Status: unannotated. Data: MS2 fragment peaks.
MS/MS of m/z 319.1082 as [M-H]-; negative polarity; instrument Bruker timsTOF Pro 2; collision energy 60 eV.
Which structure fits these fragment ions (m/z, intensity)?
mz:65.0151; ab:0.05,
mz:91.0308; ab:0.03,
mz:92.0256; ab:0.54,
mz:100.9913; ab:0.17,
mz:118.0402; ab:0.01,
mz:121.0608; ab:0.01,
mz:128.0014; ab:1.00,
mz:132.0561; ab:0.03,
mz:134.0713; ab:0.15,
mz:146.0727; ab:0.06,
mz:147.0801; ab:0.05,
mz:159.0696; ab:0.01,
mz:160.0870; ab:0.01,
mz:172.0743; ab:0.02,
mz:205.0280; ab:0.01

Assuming [M-H]-, what neutral mass results? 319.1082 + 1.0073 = 320.1155 Da.
The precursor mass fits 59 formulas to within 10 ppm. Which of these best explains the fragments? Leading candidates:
C11H20N4O5S +0.1 ppm, 100%
C9H14F2N8O3 -0.7 ppm, 100%
C14H17ClN6O +0.7 ppm, 100%
C13H17N6O2P +1.3 ppm, 100%
C12H13FN8O2 +2.9 ppm, 100%
The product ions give C14H17ClN6O and C11H20N4O5S the same support; formula: C14H17ClN6O (+0.7 ppm, RDBE 9).
MS2 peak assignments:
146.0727 C8H8N3-, loss of C6H8ClN3O
134.0713 C7H8N3-, loss of C7H8ClN3O
128.0014 C4H3ClN3-, loss of C10H13N3O
92.0256 C4H2N3-, loss of C10H14ClN3O
65.0151 C3HN2-, loss of C11H15ClN4O
Compound: COC1CC(c2nc(C3CC3)n[nH]2)N(c2ncc(Cl)cn2)C1; Formula: C14H17ClN6O
